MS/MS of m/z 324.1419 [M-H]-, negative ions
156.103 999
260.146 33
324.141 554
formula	C17H21F2NO3
name	3-{1-[3-(2,5-difluorophenyl)propanoyl]piperidin-2-yl}propanoic acid
smiles	O=C(O)CCC1CCCCN1C(=O)CCc1cc(F)ccc1F
instrument	Bruker timsTOF Pro 2
collision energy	20 eV
ccs	186.8
